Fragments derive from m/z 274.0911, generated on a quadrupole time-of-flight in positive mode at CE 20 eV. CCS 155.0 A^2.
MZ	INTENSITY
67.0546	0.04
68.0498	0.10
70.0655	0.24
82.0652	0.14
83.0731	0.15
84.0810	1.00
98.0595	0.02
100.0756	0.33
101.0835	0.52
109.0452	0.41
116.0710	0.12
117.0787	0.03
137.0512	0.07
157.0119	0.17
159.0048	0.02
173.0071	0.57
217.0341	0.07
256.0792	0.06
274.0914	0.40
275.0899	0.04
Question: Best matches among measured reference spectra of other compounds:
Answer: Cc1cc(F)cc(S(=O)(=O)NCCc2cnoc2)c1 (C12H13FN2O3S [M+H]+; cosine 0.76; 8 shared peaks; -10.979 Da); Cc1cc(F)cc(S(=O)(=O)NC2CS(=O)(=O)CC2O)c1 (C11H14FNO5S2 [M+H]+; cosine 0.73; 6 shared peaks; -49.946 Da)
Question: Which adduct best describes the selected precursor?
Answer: [M+H]+
Question: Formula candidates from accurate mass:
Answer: C12H16FNO3S (+1.2 ppm), C12H14ClF2N3 (-2.2 ppm), C15H15NO2S (+5.4 ppm); 27 CHNOPSFCl formulas within 10 ppm
Question: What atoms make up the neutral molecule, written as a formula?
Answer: C12H16FNO3S
Question: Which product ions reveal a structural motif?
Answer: 109.0452 = fluorobenzyl
Question: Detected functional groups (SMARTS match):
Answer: alcohol; sulfonamide; benzene ring; aryl fluoride
Question: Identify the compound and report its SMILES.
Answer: Cc1cc(S(=O)(=O)N(CCO)C2CC2)ccc1F
Question: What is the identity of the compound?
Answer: N-cyclopropyl-4-fluoro-N-(2-hydroxyethyl)-3-methylbenzene-1-sulfonamide
